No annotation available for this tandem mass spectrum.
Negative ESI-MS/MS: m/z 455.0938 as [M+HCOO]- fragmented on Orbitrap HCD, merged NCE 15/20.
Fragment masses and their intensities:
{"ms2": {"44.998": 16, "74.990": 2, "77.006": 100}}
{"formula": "C20H23ClO5S", "groups": "ketone; alcohol; methoxy; thioether; benzene ring; aryl chloride", "smiles": "COc1cc(C(CC(=O)c2ccc(Cl)cc2)SCCO)cc(OC)c1OC"}
